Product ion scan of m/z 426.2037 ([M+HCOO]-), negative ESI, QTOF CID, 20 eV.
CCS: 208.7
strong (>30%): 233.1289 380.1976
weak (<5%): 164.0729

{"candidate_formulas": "C22H27N3O3 (+0.7 ppm), C17H36ClN3S2 (+4.1 ppm), C18H23N9O (+7.7 ppm); 51 CHNOPSFCl formulas within 10 ppm", "formula": "C22H27N3O3", "precursor_ion": "C23H28N3O5-", "fragments": "380.1976 C22H26N3O3-; 233.1289 C13H17N2O2-", "smiles": "COc1cc(C(=O)N2CCN(C(=O)NCCc3ccccc3)CC2)ccc1C"}
